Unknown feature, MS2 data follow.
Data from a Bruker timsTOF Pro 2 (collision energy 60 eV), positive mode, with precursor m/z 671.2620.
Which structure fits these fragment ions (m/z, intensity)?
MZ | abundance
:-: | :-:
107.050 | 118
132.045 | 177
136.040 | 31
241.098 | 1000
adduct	[2M+H]+
neutral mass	335.1270
formula	C19H17N3O3
smiles	O=C(Nc1ccc(Cn2ccccc2=O)cc1)c1cc(C2CC2)on1
